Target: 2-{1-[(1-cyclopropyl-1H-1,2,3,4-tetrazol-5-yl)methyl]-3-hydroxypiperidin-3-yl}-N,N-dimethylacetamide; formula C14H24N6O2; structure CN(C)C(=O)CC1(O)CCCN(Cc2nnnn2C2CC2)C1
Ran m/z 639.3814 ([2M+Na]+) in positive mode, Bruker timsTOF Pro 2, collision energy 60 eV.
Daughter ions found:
SMALL:
169.135 [C9H17N2O+]
MEDIUM:
92.995 [C3H2NaO2+],122.058 [C5H9NNaO+],164.069 [C7H11NNaO2+],176.069 [C8H11NNaO2+],178.084 [C8H13NNaO2+],181.134 [C10H17N2O+],203.116 [C10H16N2NaO+],248.138
LARGE:
199.145 [C10H19N2O2+],221.127 [C10H18N2NaO2+],244.117 [C10H15N5NaO+],331.186 [C14H24N6NaO2+]
CCS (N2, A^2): 247.8
